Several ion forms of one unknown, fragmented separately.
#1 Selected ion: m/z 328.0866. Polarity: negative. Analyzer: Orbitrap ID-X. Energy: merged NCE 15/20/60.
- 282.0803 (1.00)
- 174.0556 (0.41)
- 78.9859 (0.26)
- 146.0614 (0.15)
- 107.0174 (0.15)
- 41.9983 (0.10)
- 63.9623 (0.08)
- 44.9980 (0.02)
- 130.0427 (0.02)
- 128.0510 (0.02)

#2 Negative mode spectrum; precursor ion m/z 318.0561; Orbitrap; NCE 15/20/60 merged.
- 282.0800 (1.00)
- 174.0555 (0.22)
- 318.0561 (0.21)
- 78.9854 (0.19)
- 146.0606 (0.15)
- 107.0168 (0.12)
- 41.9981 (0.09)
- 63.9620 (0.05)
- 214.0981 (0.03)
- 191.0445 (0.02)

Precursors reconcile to 283.0884 from 328.0866 as [M+HCOO]-; 283.0867 from 318.0561 as [M+Cl]-.
Formula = C13H17NO4S
Fragments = from the [M+HCOO]- precursor, 282.0803 C13H16NO4S-; 174.0556 C10H8NO2-; 146.0614 C9H8NO-; 107.0174 C3H7O2S-; 78.9859 CH3O2S-
Smiles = CC(C(=O)NC1c2ccccc2CC1O)S(C)(=O)=O
